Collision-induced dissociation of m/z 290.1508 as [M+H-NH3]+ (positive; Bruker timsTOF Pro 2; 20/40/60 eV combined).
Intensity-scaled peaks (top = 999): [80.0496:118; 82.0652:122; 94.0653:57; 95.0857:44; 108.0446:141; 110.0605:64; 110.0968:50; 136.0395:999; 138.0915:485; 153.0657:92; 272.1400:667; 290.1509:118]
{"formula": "C15H22N4O3", "smiles": "CC(NC(=O)NCC1CCCO1)c1ccc(NC(N)=O)cc1"}
